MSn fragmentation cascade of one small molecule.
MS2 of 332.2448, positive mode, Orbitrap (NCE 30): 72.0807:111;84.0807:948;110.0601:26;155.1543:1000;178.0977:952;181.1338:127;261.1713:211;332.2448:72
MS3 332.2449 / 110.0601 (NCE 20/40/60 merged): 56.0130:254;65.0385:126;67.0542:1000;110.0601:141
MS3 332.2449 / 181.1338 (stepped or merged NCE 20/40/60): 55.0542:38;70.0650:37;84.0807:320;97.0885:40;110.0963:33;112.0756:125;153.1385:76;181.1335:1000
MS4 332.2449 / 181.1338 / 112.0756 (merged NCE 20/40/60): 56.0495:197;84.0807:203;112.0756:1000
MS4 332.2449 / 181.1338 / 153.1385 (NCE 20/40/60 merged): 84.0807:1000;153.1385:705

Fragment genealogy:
C18H30N5O+, minus C12H22N4 gives C6H8NO+
C18H30N5O+, minus C8H13N3 gives C10H17N2O+, minus C4H7N gives C6H10NO+
C18H30N5O+, minus C8H13N3 gives C10H17N2O+, minus CO gives C9H17N2+
PRECURSOR_TYPE: [M+H]+
What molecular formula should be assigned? C18H29N5O
Best-matching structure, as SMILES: CC(C)(C)c1ncc(NC(=O)N2CCCC(N3CCCC3)C2)cn1
